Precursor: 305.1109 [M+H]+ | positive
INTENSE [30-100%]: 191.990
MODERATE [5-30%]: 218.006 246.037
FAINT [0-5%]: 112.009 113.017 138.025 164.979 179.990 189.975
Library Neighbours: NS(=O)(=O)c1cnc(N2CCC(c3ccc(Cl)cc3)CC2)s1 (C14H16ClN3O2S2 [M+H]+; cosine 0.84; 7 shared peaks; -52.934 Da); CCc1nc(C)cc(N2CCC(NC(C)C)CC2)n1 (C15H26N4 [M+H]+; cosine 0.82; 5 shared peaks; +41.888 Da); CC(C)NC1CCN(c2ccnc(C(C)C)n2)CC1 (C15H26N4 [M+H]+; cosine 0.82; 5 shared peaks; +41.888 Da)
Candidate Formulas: C8H21FN4O3S2 (-0.9 ppm), C11H20N4O2S2 (+2.8 ppm), C11H15ClF2N6 (+7.1 ppm), C11H14F6N2O (+8.5 ppm), C14H22FO2PS (-8.5 ppm); 46 CHNOPSFCl formulas within 10 ppm
Formula: C11H20N4O2S2
Smiles: CC(C)NC1CCN(c2ncc(S(N)(=O)=O)s2)CC1
Instrument: Bruker timsTOF Pro 2
Collision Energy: 40 eV
